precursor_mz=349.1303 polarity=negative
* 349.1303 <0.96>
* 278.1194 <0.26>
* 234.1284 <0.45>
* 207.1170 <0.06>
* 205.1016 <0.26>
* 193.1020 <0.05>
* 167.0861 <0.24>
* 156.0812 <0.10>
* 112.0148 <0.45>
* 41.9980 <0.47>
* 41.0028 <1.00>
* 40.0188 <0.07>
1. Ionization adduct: [M-H]-
2. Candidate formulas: C19H18N4O3 (-0.9 ppm), C10H20FN8O3P (-1.2 ppm), C12H23F4N2O3P (-1.9 ppm), C9H24FN4O7P (+2.6 ppm), C12H18N10OS (-2.9 ppm); 37 CHNOPSFCl formulas within 5 ppm
3. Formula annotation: C19H18N4O3
4. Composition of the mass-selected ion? C19H17N4O3-
5. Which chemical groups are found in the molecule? amide, benzene ring
6. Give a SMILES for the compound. O=C(NCCC(c1ccccc1)c1ccccc1)c1n[nH]c(=O)[nH]c1=O
7. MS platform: Orbitrap ID-X
8. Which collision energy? 30% (normalized)
